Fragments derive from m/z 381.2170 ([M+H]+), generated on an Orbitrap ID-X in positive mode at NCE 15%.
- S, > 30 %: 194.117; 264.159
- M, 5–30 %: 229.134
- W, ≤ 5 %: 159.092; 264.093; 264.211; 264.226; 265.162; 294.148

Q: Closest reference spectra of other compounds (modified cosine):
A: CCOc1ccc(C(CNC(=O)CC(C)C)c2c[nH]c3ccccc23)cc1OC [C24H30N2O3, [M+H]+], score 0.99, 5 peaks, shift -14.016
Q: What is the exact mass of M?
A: 380.2100
Q: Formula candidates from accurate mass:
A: C23H28N2O3 (-0.7 ppm), C11H28F4N8S (+0.9 ppm), C14H30FN6O3P (-1.0 ppm), C19H32F3O2P (+1.4 ppm), C10H27F3N8O4 (-2.7 ppm); 25 CHNOPSFCl formulas within 5 ppm
Q: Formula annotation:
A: C23H28N2O3
Q: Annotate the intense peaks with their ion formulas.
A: 264.159 C15H22NO3+, 229.134 C14H17N2O+, 194.117 C11H16NO2+
Q: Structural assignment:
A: CCOc1ccc(C(CNC(=O)C(C)C)c2c[nH]c3ccccc23)cc1OC
